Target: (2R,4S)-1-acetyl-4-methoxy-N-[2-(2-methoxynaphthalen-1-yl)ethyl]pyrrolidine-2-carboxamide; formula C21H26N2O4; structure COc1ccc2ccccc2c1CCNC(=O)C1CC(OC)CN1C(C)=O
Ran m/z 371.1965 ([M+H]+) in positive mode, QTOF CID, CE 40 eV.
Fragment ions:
m/z 68.0502, 0.119 "C4H6N+" / 100.0760, 1.000 "C5H10NO+" / 142.0867, 0.217 "C7H12NO2+" / 170.0788, 0.047 / 185.0967, 0.097 "C13H13O+".
Collision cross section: 183.0
